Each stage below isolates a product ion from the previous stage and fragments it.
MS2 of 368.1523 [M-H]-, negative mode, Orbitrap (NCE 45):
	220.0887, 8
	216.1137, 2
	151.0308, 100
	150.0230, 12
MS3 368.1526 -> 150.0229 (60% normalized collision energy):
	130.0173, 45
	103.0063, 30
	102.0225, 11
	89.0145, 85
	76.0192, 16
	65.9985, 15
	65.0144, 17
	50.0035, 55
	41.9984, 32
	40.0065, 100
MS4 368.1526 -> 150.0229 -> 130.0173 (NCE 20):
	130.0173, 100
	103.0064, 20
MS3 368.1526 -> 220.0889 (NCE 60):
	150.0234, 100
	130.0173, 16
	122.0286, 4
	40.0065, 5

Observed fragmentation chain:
C19H19FN5O2- -(C8H8N2O)-> C11H11FN3O-
Formula	C19H20FN5O2
Smiles	c1ccc2oc(NC3CCN(C(=O)c4n[nH]c5c4CCCC5)C3)nc2c1F
